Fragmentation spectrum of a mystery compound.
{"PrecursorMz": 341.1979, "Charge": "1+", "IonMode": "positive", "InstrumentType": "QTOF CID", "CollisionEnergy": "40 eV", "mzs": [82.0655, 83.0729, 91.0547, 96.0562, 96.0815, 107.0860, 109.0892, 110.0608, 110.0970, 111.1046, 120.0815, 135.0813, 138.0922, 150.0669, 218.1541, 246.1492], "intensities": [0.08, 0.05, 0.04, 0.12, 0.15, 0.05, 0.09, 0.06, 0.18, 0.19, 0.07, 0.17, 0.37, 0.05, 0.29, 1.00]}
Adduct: [M+H]+
Precursor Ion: C19H25N4O2+
Fragments: 246.1492 C15H20NO2+; 218.1541 C14H20NO+; 138.0922 C8H12NO+
Formula: C19H24N4O2
Rdbe: 10
Smiles: Cc1cccc(OCCN2CCC(C(=O)Nc3ncccn3)CC2)c1
Name: 1-[2-(3-methylphenoxy)ethyl]-N-(pyrimidin-2-yl)piperidine-4-carboxamide
